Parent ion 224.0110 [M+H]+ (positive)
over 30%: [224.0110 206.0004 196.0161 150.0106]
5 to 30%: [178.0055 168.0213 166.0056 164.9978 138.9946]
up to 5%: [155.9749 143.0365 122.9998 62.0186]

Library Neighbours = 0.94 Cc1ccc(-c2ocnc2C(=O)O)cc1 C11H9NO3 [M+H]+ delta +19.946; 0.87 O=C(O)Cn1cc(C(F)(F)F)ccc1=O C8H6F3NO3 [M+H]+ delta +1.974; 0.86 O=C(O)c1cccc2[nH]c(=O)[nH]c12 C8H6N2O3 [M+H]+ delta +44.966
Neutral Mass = 223.0036
Candidate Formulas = C10H6ClNO3 (+0.5 ppm), C9H6NO4P (+1.3 ppm), C8H2FN3O4 (+3.5 ppm); 12 CHNOPSFCl formulas within 5 ppm
Formula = C10H6ClNO3
Fragments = 206.0004 C10H5ClNO2+; 196.0161 C9H7ClNO2+; 178.0055 C9H5ClNO+; 150.0106 C8H5ClN+
Neutral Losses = H2O (water) to 206.0004; CO (carbon monoxide) to 196.0161; CH2O2 (formic acid (or H2O + CO)) to 178.0055
Groups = carboxylic acid, benzene ring, aryl chloride
Smiles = O=C(O)c1ncoc1-c1ccccc1Cl
Instrument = Orbitrap ID-X
Collision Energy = 30% (normalized)
